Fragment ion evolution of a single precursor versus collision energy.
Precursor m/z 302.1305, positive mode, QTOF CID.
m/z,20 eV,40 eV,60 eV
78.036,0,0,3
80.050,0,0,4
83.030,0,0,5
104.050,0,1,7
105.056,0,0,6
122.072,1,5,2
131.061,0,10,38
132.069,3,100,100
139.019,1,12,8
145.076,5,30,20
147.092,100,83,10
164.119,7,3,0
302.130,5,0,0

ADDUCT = [M+H]+
FRAGMENTS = 145.076 C9H9N2+, 139.019 C7H4FO2+, 132.069 C8H8N2+, 131.061 C8H7N2+
FORMULA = C16H16FN3O2
SMILES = Cc1ccnc(C(NC(=O)c2c(O)cccc2F)C2CC2)n1
NAME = N-[cyclopropyl(4-methylpyrimidin-2-yl)methyl]-2-fluoro-6-hydroxybenzamide
